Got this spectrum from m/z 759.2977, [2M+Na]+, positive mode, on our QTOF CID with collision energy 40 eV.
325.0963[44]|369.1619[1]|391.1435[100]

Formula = C21H21FN2O3
Smiles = CC1c2ccc(F)cc2CCN1C(=O)CN1C(=O)C2C3C=CC(C3)C2C1=O
